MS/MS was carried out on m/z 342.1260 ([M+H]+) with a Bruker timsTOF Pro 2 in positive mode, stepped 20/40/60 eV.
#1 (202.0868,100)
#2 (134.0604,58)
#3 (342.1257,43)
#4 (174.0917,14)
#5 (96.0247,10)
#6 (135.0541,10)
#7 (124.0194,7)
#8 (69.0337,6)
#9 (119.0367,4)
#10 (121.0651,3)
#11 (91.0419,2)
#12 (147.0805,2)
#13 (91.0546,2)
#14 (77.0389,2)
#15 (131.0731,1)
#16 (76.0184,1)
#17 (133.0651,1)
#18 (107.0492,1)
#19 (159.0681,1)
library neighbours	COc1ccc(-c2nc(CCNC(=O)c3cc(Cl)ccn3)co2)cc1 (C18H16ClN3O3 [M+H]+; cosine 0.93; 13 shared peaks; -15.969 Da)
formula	C18H16FN3O3
smiles	COc1ccc(-c2nc(CCNC(=O)c3cncc(F)c3)co2)cc1
